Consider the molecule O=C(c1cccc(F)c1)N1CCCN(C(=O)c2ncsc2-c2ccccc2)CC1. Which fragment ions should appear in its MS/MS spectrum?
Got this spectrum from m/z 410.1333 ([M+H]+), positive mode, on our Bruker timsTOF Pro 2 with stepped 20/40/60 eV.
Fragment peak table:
-----
MZ:89.039 y:4
MZ:95.030 y:5
MZ:123.025 y:11
MZ:133.011 y:18
MZ:160.022 y:7
MZ:161.010 y:4
MZ:188.018 y:100
MZ:410.134 y:76
-----
Ion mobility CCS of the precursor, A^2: 193.8
